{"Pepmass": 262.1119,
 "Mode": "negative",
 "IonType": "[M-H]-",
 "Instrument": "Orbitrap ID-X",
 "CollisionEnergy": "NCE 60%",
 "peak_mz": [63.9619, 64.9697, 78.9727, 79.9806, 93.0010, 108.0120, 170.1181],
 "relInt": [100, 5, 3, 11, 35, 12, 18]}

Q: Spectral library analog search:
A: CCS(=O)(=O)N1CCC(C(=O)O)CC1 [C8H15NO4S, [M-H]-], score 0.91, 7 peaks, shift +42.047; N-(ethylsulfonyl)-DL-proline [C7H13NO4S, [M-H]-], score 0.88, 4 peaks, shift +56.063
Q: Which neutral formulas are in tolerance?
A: C11H21NO4S (+0.2 ppm), C9H15F2N5O2 (-0.8 ppm), C14H18ClN3 (+1.0 ppm), C12H14FN5O (+3.6 ppm), C12H17N5S (-4.9 ppm); 7 CHNOPSFCl formulas within 5 ppm
Q: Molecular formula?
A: C11H21NO4S
Q: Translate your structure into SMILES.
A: CCS(=O)(=O)NC(CC1CCCCC1)C(=O)O
